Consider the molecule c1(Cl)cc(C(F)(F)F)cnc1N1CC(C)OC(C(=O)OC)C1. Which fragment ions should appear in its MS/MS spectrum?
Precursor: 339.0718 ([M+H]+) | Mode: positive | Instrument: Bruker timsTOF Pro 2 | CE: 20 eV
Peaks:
237.0408 6 C9H9ClF3N2+
249.0045 9 C9H5ClF3N2O+
251.0562 4 C10H11ClF3N2+
279.0515 66 C11H11ClF3N2O+
281.0305 79 C10H9ClF3N2O2+
339.0724 100 C13H15ClF3N2O3+
